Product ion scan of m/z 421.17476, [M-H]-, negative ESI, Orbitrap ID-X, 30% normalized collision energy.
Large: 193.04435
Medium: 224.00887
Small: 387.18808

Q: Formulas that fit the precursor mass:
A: C23H29F2O3P (-0.5 ppm), C20H30N4O2S2 (+2.4 ppm), C20H30F3O4P (-3.2 ppm), C12H26F4N8O2S (-3.6 ppm); 79 CHNOPSFCl formulas within 5 ppm
Q: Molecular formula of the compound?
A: C20H30N4O2S2
Q: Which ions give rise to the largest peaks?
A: 224.00887 C9H8N2OS2-; 193.04435 C9H9N2OS-
Q: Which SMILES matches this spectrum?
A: Cc1sc2nc(CSC(C)C(=O)NCCN3CCCC(C)C3)[nH]c(=O)c2c1C
